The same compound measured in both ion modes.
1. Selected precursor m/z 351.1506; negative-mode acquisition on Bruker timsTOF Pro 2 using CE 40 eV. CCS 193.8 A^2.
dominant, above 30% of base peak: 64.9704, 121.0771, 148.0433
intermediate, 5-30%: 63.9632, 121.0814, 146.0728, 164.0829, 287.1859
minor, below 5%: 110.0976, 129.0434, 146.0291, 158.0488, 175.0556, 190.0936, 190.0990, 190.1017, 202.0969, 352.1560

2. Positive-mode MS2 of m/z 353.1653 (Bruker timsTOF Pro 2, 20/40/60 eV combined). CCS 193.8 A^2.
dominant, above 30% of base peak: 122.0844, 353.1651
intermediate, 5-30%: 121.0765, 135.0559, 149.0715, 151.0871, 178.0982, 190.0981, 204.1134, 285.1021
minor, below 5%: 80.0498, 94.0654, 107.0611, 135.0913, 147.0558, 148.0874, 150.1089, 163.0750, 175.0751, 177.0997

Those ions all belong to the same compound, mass 352.1579 from 351.1506 as [M-H]-; 352.1580 from 353.1653 as [M+H]+.
{"formula": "C16H24N4O3S", "fragments": "from the [M-H]- precursor, 164.0829 C8H10N3O-; 148.0433 C5H10NO2S-; 121.0771 C7H9N2-; 64.9704 HO2S-; 63.9632 O2S-", "name": "N-cyclopentyl-1-[6-(dimethylamino)pyridine-3-carbonyl]azetidine-3-sulfonamide", "smiles": "CN(C)c1ccc(C(=O)N2CC(S(=O)(=O)NC3CCCC3)C2)cn1"}
